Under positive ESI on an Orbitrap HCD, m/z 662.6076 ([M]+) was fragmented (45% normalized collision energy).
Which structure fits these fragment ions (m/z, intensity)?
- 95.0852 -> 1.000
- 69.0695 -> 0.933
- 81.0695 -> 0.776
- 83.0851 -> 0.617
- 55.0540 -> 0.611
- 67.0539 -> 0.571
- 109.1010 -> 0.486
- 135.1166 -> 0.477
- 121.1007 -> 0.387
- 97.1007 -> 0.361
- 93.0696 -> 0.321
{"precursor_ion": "C42H80NO4+", "fragments": "95.0852 C7H11+, 83.0851 C6H11+, 81.0695 C6H9+, 69.0695 C5H9+, 55.0540 C4H7+", "formula": "C42H80NO4+", "class": "Fatty acid esters", "groups": "ester; quaternary ammonium; long alkyl chain", "smiles": "CCCCCCCCC=CCCCCCCCC(=O)OCC(C[N+](C)(C)C)OC(=O)CCCCCCCC=CCCCCCCCC"}
